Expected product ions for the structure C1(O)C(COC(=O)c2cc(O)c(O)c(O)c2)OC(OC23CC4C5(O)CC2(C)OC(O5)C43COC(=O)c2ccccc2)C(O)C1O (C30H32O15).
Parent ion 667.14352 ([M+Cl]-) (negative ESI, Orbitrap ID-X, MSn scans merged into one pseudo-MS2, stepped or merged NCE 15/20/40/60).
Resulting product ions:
+++ (above 30% of base peak): [121.02882 [C7H5O2-]; 125.02364 [C6H5O3-]; 169.01332 [C7H5O5-]]
++ (5-30%): [44.99806 [CHO2-]; 211.02387 [C9H7O6-]; 313.05572 [C13H13O9-]; 356.07970; 631.16564 [C30H31O15-]]
